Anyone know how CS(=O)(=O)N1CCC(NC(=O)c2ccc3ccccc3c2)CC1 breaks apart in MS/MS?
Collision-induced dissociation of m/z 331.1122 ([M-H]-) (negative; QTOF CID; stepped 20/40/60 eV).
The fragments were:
strong (>30%): 253.1349 331.1127
medium (5-30%): 78.9865 127.0557 224.1078
weak (<5%): 63.9628 93.9975 169.0656
CCS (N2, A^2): 183.2
